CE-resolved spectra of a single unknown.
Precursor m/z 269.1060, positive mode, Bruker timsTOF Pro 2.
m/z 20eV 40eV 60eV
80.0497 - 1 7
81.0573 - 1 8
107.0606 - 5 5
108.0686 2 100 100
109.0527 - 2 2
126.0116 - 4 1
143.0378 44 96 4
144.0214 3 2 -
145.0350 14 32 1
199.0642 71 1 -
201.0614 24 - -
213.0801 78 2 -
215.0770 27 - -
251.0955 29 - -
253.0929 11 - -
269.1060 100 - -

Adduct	[M+H]+
Fragments	251.0955 C13H16ClN2O+, 213.0801 C10H14ClN2O+, 199.0642 C9H12ClN2O+, 143.0378 C6H8ClN2+
Formula	C13H17ClN2O2
Smiles	CCCC(=O)Nc1ccc(Cl)c(NC(=O)CC)c1
